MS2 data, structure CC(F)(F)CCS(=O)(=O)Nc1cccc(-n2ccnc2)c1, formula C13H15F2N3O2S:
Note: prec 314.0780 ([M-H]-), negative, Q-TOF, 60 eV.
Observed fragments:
DOMINANT, 30-100%: 67.0316,107.0624,156.0571,158.0730
INTERMEDIATE, 5-30%: 131.0617
MINOR, 0-5%: 157.0672
CCS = 169.5
